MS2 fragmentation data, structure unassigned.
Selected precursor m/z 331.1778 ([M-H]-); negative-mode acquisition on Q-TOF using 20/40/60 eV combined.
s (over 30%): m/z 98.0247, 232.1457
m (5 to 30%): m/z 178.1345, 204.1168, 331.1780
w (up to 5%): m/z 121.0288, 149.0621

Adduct [M-H]- -> M = 331.1778 + 1.0073 = 332.1851 Da
Neutral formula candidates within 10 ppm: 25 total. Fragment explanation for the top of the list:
C17H24N4O3 +0.7 ppm, 100%
C10H24N10OS -1.4 ppm, 100%
C12H25ClN8O +3.3 ppm, 100%
C11H25N8O2P +3.8 ppm, 100%
C15H29N2O4P -4.3 ppm, 100%
Candidate C17H24N4O3 preferred (+0.7 ppm, RDBE 8); candidates such as C10H24N10OS achieve the same coverage only with more heteroatom kinds.
Assign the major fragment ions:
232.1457 C13H18N3O-, loss of C4H5NO2
178.1345 C10H16N3-, loss of C7H7NO3
98.0247 C4H4NO2-, loss of C13H19N3O
Candidate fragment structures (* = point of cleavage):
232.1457 *CCC(=O)Nc1cc(CC2CCCCC2)n[nH]1
178.1345 *Nc1cc(CC2CCCCC2)n[nH]1
98.0247 *N1C(=O)CCC1=O
Identified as O=C1CCC(=O)N1CCC(=O)Nc1cc(CC2CCCCC2)n[nH]1 (molecular formula C17H24N4O3).
